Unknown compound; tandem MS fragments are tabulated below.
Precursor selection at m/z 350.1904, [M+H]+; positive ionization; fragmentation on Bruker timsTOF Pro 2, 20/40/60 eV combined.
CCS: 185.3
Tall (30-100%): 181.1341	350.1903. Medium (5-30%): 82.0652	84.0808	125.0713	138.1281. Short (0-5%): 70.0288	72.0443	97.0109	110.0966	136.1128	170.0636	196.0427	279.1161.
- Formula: C18H27N3O2S
- Annotation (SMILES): C=C(C)CN1CCC(NC(=O)N2CCOC(c3cccs3)C2)CC1
